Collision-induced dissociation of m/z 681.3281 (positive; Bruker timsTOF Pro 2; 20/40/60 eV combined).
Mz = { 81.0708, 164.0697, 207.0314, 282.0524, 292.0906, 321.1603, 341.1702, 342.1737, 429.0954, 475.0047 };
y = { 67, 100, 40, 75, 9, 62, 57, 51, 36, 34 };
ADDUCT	[2M+H]+
FORMULA	C17H22F2N2O3
FRAGMENTS	164.0697 C9H10NO2+; 81.0708 C6H9+
SMILES	COc1ccc(OC(F)F)c(CNC(=O)N2CCC3CCCC32)c1
